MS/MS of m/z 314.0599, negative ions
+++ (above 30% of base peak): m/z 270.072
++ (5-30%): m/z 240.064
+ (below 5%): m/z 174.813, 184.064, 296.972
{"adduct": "[M-H]-", "candidate_formulas": "C14H15ClFNO4 (-0.6 ppm), C17H14ClNO3 (+3.0 ppm), C8H15F5NO4P (+4.1 ppm), C10H8F3N7O2 (-6.3 ppm); 65 CHNOPSFCl formulas within 10 ppm", "formula": "C14H15ClFNO4", "smiles": "C(C(=O)NC(C(=O)O)c1ccc(Cl)c(F)c1)C1CCCO1", "instrument": "Bruker timsTOF Pro 2", "collision_energy": "20 eV", "ccs": "259.9"}
